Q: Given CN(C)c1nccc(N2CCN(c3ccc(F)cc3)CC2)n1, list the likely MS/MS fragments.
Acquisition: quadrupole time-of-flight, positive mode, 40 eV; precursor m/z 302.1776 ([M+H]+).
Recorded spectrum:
# high
138.072, 165.114
# mid
95.061, 122.072, 136.056, 138.103, 191.130, 302.179
Collision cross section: 175.1
